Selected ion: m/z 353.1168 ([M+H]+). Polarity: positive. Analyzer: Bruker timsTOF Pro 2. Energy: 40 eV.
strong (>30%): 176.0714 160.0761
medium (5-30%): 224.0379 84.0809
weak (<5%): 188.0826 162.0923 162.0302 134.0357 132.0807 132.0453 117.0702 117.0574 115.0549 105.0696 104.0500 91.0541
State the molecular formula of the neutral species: C16H20N2O5S. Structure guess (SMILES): C1CCN(c2ccc(S(=O)(=O)N3C(C)CCC3C(=O)O)cc2)C1=O.
